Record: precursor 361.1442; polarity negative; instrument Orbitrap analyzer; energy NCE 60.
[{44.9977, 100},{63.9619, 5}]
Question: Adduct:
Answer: [M+HCOO]-
Question: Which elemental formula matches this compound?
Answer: C14H24N2O4S
Question: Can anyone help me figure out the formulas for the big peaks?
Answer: 63.9619 O2S-
